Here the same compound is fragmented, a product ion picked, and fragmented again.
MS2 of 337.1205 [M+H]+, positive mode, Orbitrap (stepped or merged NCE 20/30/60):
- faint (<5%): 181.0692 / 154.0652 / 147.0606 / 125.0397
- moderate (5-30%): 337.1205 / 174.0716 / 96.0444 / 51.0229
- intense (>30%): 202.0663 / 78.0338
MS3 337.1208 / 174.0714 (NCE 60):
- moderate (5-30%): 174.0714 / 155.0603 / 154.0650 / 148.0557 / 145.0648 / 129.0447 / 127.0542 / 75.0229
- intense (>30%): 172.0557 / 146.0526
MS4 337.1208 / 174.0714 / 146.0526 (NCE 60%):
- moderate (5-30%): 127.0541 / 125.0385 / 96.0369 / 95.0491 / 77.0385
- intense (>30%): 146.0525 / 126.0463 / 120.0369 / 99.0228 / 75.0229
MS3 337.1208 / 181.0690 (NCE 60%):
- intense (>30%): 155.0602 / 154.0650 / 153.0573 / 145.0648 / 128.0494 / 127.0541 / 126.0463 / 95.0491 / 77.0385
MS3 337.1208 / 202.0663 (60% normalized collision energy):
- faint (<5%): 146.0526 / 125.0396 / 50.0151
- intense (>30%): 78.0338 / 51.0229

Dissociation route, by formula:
C17H14FN6O+, minus C6H5N5O gives C11H9FN+, minus CH2N gives C10H7F+
C17H14FN6O+, minus C5H5N5 gives C12H9FNO+
1. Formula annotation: C17H13FN6O
2. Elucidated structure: Fc1cc(CNc2ncnc3[nH]ncc23)ccc1Oc1cccnc1
